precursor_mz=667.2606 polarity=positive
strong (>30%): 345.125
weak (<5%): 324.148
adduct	[2M+Na]+
formula	C16H22N2O3S
instrument	Bruker timsTOF Pro 2
collision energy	20 eV
ccs	233.6
